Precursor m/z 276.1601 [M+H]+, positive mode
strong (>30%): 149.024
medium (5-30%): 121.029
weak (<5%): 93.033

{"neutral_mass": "275.1521", "candidate_formulas": "C13H22FNO4 (-1.7 ppm), C16H21NO3 (+2.5 ppm), C14H23F2NS (+3.3 ppm), C9H18FN7O2 (+8.1 ppm), C13H25NO3S (-9.8 ppm); 10 CHNOPSFCl formulas within 10 ppm", "formula": "C16H21NO3", "rdbe": "7", "groups": "amide; benzene ring; piperidine", "smiles": "CC(C)C1CCCCN1C(=O)c1ccc2c(c1)OCO2", "instrument": "Bruker timsTOF Pro 2", "collision_energy": "40 eV"}
